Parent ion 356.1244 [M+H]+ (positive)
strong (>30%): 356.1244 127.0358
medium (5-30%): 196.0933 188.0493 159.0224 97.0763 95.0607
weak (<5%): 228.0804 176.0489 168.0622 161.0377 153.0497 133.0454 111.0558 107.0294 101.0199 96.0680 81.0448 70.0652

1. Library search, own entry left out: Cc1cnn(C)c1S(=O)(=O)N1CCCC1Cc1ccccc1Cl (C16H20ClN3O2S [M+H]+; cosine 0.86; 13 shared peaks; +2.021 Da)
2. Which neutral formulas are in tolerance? C17H23FNO2PS (0.0 ppm), C16H19F2N3O2S (+1.5 ppm), C16H14FN7O2 (-6.1 ppm), C12H22ClN3O7 (+7.0 ppm), C15H27ClFNOS2 (-10.0 ppm); 88 CHNOPSFCl formulas within 10 ppm
3. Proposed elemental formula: C16H19F2N3O2S
4. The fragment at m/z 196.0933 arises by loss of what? C5H8N2O2S
5. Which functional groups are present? sulfonamide, benzene ring, pyrrolidine, pyrazole, aryl fluoride
6. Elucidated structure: Cc1cnn(C)c1S(=O)(=O)N1CCCC1Cc1cc(F)ccc1F
7. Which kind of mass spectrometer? Bruker timsTOF Pro 2
8. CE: stepped 20/40/60 eV
9. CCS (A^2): 168.0
